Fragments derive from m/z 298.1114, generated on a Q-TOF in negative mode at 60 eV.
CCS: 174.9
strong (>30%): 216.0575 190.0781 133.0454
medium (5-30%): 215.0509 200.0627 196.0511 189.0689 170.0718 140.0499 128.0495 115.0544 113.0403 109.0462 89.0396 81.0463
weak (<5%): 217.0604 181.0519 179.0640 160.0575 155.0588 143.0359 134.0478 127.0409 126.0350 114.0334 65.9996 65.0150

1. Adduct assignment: [M-H]-
2. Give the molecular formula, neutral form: C15H14FN5O
3. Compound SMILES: Cc1ccc(F)c(-c2cc(NC(=O)c3cnn(C)c3)[nH]n2)c1
4. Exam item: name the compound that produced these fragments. N-[3-(2-fluoro-5-methylphenyl)-1H-pyrazol-5-yl]-1-methyl-1H-pyrazole-4-carboxamide
